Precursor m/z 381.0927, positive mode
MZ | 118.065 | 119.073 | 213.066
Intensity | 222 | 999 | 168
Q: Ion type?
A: [M+H]+
Q: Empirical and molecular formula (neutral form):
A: C17H20N2O4S2
Q: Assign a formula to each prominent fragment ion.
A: 119.073 C8H9N+; 118.065 C8H8N+
Q: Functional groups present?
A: aniline nitrogen; sulfonamide; benzene ring
Q: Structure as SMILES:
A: c1ccc2c(c1)N(S(=O)(=O)c1ccc(C)c(NS(C)(=O)=O)c1C)CC2
Q: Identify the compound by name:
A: N-[3-(2,3-dihydro-1H-indol-1-ylsulfonyl)-2,6-dimethylphenyl]methanesulfonamide
Q: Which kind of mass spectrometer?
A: Orbitrap ID-X
Q: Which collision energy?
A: NCE 20%
